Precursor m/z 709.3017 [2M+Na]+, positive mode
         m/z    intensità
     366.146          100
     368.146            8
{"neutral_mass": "343.1566", "formula": "C15H25N3O4S", "precursor_ion": "C30H50N6NaO8S2+", "instrument": "Bruker timsTOF Pro 2", "collision_energy": "40 eV", "ccs": "270.2"}
